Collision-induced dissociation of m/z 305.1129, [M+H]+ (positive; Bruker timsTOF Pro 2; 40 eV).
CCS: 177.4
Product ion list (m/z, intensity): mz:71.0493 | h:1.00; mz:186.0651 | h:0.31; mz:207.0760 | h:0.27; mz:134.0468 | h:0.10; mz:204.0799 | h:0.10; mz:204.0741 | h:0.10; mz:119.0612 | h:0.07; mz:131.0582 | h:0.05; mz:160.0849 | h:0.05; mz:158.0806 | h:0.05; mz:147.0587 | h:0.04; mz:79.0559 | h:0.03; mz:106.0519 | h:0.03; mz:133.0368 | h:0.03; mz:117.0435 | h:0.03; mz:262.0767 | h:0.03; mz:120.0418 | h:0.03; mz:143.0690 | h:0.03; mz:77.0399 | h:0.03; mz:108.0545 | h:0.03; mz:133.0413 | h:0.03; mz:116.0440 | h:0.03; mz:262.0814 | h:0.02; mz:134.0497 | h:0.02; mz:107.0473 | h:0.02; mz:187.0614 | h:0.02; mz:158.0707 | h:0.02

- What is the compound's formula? C15H16N2O5
- Structure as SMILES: COC(=O)COc1ccc(-c2noc(C3CCCO3)n2)cc1
